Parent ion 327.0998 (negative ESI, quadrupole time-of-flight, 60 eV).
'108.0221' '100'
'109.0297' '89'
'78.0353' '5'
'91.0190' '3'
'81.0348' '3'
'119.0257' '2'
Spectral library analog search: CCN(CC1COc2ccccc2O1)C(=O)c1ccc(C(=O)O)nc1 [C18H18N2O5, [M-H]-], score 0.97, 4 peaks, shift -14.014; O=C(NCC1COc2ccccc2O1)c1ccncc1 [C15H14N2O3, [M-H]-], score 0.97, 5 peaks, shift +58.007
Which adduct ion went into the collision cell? [M-H]-
Suggest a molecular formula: C17H16N2O5
Structure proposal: CN(CC1COc2ccccc2O1)C(=O)c1ccc(C(=O)O)nc1
Give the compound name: 5-{[(2,3-dihydro-1,4-benzodioxin-2-yl)methyl](methyl)carbamoyl}pyridine-2-carboxylic acid
